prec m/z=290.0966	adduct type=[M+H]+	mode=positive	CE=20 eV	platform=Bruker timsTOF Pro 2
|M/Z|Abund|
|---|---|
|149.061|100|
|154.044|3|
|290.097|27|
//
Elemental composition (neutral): C14H15N3O2S. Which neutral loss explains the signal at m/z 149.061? C5H7N3S. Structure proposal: c1cc(CNc2nc(C3CC3)ns2)c2c(c1)OCCO2.
